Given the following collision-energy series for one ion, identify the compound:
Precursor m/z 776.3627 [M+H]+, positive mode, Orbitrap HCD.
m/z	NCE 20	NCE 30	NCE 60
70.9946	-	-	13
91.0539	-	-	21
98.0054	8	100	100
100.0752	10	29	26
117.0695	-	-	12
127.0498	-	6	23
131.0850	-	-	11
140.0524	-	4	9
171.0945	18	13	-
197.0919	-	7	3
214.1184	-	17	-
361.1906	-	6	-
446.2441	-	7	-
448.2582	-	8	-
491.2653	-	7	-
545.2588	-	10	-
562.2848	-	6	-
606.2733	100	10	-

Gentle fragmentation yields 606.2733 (C32H40N5O5S+) as the main ion, while stronger fragmentation makes 98.0054 (C4H4NS+) the main ion.
Q: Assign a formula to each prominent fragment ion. 606.2733 C32H40N5O5S+, 214.1184 C9H16N3O3+, 171.0945 C8H15N2S+, 131.0850 C10H11+, 117.0695 C9H9+, 100.0752 C5H10NO+, 98.0054 C4H4NS+, 91.0539 C7H7+. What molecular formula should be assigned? C40H53N7O5S2. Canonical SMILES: CC(C)c1nc(CN(C)C(=O)NC(CCN2CCOCC2)C(=O)NC(CCC(Cc2ccccc2)NC(=O)OCc2cncs2)Cc2ccccc2)cs1. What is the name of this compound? Cobicistat.
